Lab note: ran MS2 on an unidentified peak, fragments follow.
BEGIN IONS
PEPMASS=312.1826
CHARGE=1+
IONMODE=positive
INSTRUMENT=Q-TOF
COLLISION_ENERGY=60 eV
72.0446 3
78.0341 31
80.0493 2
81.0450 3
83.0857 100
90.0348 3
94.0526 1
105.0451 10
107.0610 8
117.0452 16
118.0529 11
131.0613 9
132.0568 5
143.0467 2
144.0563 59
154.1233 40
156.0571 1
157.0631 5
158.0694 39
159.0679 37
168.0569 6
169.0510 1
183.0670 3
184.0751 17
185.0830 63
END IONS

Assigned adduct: [M+H]+. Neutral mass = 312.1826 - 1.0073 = 311.1753 Da.
Mass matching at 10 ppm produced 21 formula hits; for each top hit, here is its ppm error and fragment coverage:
C14H22FN5O2 -1.4 ppm, 59%
C17H21N5O +2.3 ppm, 90%
C15H26N3O2P -3.0 ppm, 59%
C9H25N7O3S +4.4 ppm, 58%
Formula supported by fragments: C17H21N5O, +2.3 ppm, RDBE 10.
Assign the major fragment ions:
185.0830 C10H9N4+, loss of C7H13NO
159.0679 C8H7N4+, loss of C9H15NO
154.1233 C9H16NO+, loss of C8H6N4
144.0563 C8H6N3+, loss of C9H16N2O
83.0857 C6H11+, loss of C11H11N5O
Pieces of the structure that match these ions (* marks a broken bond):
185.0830 *CCNc1nc2ccccn2c1C#N
159.0679 *Nc1nc2ccccn2c1C#N
154.1233 *CCNC(=O)C1CCCCC1
144.0563 *c1nc2ccccn2c1C#N
Annotation: N#Cc1c(NCCNC(=O)C2CCCCC2)nc2ccccn12, C17H21N5O
